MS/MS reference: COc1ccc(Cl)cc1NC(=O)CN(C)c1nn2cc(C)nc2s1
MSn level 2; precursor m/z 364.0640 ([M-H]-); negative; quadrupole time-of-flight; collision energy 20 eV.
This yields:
strong (>30%): 112.011 167.002 252.055 364.064
medium (5-30%): 127.034 167.986 236.022 237.031
